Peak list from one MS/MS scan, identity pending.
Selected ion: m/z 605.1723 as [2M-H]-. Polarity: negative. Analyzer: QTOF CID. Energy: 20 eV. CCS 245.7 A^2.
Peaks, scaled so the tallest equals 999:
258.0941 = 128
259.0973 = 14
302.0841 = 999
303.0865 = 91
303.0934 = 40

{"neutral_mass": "303.0907", "precursor_ion": "C32H27F2N2O8-", "fragments": "258.0941 C15H13FNO2-", "formula": "C16H14FNO4", "rdbe": "10", "groups": "carboxylic acid, amide, benzene ring, furan, aryl fluoride", "smiles": "c1cccc(C2(CNC(=O)c3cc(C(=O)O)co3)CC2)c1F"}
